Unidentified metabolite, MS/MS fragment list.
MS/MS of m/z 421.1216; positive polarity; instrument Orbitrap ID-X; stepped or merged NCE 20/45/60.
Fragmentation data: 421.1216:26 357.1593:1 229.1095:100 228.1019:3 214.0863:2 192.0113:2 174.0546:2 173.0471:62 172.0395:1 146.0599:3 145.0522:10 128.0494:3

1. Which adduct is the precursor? [M+H]+
2. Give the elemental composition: C23H20N2O4S
3. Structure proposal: CC1(C)CC(=O)c2c(oc3ccc(NS(=O)(=O)c4cccc5cccnc45)cc23)C1
4. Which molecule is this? N-(7,7-dimethyl-9-oxo-6,7,8,9-tetrahydrodibenzo[b,d]furan-2-yl)-8-quinolinesulfonamide
